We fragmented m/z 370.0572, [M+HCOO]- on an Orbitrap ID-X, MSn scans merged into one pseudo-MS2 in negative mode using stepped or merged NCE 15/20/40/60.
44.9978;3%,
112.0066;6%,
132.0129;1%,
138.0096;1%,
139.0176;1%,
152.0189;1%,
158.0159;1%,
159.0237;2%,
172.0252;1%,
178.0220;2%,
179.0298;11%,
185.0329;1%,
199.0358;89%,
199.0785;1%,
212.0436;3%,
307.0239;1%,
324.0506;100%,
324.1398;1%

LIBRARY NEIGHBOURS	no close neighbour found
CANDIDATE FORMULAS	C8H13F2N7OS2 (-0.3 ppm), C7H15ClF3N5O2S (+0.9 ppm), C15H11ClF3N3 (-1.1 ppm), C14H12FNO7 (-2.4 ppm), C12H12ClN5O4 (+3.7 ppm); 38 CHNOPSFCl formulas within 5 ppm
FORMULA	C15H11ClF3N3
SMILES	c1cc(Cn2c(N)nc3cc(C(F)(F)F)ccc32)ccc1Cl
